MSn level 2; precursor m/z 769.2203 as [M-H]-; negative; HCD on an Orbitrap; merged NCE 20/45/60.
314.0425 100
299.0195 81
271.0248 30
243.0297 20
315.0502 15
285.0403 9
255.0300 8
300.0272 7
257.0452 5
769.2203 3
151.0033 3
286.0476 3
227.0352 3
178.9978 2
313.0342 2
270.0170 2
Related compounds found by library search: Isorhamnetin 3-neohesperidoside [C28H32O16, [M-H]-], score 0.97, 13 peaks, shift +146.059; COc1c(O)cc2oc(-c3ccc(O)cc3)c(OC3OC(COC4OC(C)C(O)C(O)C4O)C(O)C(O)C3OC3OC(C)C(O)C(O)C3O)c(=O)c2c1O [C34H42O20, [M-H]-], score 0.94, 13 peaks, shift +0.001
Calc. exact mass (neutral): 770.2269
Formula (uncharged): C34H42O20
Diagnostic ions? 151.0033 = flavonoid A-ring RDA ion (1,3A-)
Superclass/class: Flavonoid glycosides
Pathway/superclass/class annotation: Shikimates and Phenylpropanoids / Flavonoids / Flavonols
Name: Typhaneoside
Inferred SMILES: COc1cc(-c2oc3cc(O)cc(O)c3c(=O)c2OC2OC(COC3OC(C)C(O)C(O)C3O)C(O)C(O)C2OC2OC(C)C(O)C(O)C2O)ccc1O
Organisms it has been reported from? Calendula officinalis
